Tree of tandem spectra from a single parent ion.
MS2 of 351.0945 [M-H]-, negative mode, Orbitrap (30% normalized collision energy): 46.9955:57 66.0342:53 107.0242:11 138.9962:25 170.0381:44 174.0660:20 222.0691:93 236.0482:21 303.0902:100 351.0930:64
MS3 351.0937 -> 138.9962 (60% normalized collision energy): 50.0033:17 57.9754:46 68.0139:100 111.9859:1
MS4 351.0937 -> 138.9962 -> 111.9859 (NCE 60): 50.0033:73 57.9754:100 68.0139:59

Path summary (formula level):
C15H19N4O2S2- -(C10H16N2OS)-> C5H3N2OS- -(CHN)-> C4H2NOS-
What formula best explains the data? C15H20N4O2S2
Resolved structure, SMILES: CSCCC(C(=O)Nc1nnc(C2CCCO2)s1)n1cccc1
